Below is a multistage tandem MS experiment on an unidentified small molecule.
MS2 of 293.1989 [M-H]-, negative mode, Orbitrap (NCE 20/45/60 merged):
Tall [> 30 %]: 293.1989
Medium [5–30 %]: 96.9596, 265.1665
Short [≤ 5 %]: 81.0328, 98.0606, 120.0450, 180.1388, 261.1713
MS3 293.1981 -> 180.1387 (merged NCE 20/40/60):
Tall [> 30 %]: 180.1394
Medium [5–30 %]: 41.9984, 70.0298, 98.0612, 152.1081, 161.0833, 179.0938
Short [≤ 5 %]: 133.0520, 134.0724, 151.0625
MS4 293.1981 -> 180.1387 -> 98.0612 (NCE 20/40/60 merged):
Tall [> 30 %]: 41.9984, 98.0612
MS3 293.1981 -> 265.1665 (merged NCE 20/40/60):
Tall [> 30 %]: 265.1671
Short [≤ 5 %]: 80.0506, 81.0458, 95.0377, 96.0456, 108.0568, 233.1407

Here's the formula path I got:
C15H25N4O2- -(C4H7N3O)-> C11H18NO- -(C6H10)-> C5H8NO-
C15H25N4O2- -(C2H4)-> C13H21N4O2-
1. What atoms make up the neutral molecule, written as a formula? C15H26N4O2
2. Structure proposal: C1CCC1(Cc1cn[nH]n1)C(=O)NCC(CC)(CC)OC
